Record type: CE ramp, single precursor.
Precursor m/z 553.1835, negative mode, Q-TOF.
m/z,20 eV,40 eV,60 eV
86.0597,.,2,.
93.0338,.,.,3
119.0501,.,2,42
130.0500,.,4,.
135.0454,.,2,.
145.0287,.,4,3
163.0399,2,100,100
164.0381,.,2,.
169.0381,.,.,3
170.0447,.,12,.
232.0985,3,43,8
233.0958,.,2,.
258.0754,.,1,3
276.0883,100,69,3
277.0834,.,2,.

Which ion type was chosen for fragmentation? [2M-H]-
Assigned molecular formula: C14H15NO5
Structure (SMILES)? O=C(O)C1COCCN1C(=O)C1Cc2ccccc2O1
